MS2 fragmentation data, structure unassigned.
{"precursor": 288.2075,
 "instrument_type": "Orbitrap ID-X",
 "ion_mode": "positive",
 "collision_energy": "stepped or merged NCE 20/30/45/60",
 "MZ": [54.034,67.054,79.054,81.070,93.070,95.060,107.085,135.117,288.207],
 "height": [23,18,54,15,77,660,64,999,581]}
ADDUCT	[M+H]+
FORMULA	C17H25N3O
SMILES	CN(Cc1nccn1C)C(=O)C12CC3CC(CC(C3)C1)C2
